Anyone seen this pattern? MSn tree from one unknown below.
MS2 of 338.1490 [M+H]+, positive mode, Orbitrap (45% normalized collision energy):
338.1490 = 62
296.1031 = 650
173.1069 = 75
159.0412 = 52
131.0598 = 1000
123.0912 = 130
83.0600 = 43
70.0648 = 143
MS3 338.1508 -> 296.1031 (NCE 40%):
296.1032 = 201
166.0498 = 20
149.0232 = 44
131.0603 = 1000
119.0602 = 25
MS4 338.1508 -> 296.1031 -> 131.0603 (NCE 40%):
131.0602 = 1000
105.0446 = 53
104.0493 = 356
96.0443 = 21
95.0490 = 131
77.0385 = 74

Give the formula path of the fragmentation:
C19H20N3O3+ -(C3H6)-> C16H14N3O3+ -(C8H7NO3)-> C8H7N2+
formula: C19H19N3O3
smiles: CC(C)n1cnc2cc(CNC(=O)c3ccc4c(c3)OCO4)ccc21
name: N-{[1-(PROPAN-2-YL)-1H-1,3-BENZODIAZOL-5-YL]METHYL}-2H-1,3-BENZODIOXOLE-5-CARBOXAMIDE
